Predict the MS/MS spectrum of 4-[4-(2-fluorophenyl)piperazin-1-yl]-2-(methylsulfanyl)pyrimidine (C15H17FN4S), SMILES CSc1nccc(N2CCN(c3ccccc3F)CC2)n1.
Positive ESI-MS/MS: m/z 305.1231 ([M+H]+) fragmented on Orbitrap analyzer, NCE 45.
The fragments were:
strong (>30%): 138.0712 168.0588 194.0745 305.1231
medium (5-30%): 122.0710 127.0321 141.0479 148.0869
